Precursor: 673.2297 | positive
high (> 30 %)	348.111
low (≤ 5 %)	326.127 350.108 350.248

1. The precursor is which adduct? [2M+Na]+
2. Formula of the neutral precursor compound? C13H19N5O3S
3. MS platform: Bruker timsTOF Pro 2
4. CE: 40 eV
5. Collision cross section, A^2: 252.6
